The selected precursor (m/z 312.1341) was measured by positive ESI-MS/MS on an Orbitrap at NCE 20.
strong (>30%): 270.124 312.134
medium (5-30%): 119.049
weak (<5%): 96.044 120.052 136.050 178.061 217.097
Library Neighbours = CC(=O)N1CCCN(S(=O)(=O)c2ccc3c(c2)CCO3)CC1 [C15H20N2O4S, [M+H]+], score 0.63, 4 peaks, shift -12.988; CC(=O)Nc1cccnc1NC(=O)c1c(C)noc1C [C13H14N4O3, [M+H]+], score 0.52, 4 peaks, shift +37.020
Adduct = [M+H]+
Neutral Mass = 311.1270
Formula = C17H17N3O3
Fragments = 270.124 C15H16N3O2+, 119.049 C8H7O+
Neutral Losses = C2H2O (ketene) to 270.124
Smiles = COc1ccc(C2CC(=O)c3cnc(NC(C)=O)nc3C2)cc1
Name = N-[7-(4-methoxyphenyl)-5-oxo-7,8-dihydro-6H-quinazolin-2-yl]acetamide
